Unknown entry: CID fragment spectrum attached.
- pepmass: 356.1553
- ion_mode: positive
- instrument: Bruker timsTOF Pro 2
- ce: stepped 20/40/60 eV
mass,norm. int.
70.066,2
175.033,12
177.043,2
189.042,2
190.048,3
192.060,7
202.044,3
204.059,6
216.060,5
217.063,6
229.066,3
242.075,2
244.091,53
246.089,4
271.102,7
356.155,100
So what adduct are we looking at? [M+H]+. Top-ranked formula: C18H21N5OS. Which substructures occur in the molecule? aniline nitrogen, pyrrolidine, thiophene, pyrimidine. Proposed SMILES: c12c(N3CCCC3c3noc(C(C)C)n3)ncnc1sc1c2CCC1.
